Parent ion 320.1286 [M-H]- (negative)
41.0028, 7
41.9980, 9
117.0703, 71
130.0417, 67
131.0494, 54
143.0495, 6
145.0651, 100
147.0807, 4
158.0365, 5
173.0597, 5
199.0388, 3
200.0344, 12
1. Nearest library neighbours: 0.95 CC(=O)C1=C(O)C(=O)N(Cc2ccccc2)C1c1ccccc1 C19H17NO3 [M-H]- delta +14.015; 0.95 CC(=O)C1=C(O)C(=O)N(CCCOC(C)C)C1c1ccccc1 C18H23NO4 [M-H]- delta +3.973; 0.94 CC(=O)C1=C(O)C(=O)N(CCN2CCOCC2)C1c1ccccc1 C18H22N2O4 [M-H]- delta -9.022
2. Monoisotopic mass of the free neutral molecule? 321.1365
3. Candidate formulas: C20H19NO3 (-1.9 ppm), C12H21ClFN5O2 (-2.8 ppm), C9H21F2N3O7 (+3.5 ppm); 22 CHNOPSFCl formulas within 5 ppm
4. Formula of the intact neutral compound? C20H19NO3
5. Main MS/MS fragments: 145.0651 C10H9O-, 130.0417 C9H6O-, 117.0703 C9H9-
6. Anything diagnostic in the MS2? 41.9980 = cyanate
7. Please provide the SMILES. CC(=O)C1=C(O)C(=O)N(C(C)c2ccccc2)C1c1ccccc1
8. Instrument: Orbitrap ID-X
9. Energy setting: 60% (normalized)
